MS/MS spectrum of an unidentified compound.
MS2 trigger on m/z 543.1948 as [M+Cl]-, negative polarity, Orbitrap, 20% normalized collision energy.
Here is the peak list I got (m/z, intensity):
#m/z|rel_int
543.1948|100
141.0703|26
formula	C27H34F2O7
smiles	O=C1C=CC2(C)C(=C1)C(F)CC1C3CCC(OC(=O)CCC)(C(=O)COC(C)=O)C3(C)CC(O)C12F
name	difluprednate
